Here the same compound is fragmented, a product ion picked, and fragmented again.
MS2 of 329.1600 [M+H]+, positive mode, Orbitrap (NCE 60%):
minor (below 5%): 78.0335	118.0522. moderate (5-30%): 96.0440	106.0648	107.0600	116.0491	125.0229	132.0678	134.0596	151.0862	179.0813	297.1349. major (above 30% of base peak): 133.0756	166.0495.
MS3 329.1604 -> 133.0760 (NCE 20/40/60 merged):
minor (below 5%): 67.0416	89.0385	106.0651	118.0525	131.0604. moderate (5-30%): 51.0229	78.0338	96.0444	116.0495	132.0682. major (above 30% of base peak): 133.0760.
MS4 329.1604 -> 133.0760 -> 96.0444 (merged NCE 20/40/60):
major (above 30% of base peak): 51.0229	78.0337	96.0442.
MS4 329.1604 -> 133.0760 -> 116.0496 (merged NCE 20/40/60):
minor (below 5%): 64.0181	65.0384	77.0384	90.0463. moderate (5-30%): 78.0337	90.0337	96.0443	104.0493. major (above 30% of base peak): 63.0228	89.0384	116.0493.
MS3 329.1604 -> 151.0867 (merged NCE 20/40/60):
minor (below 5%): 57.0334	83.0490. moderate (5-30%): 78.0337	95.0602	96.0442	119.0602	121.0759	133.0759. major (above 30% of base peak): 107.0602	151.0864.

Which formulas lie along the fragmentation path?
C17H21N4O3+ -(C9H12N2O3)-> C8H9N2+ -(H3N)-> C8H6N+
C17H21N4O3+ -(C9H10N2O2)-> C8H11N2O+
Question: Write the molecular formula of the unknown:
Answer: C17H20N4O3
Question: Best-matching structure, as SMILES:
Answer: COc1cc(=O)n(C)cc1C(=O)N(C)C1CN(c2ccccn2)C1
